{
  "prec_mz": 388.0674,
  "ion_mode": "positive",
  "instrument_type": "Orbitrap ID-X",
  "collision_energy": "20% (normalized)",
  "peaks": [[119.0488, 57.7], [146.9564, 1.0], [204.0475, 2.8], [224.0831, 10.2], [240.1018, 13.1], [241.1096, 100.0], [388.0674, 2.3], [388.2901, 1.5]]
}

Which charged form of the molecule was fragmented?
[M+H]+
Molecular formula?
C19H17NO4S2
Identify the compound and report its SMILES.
COc1ccc(N(C(=O)c2ccccc2C)S(=O)(=O)c2cccs2)cc1
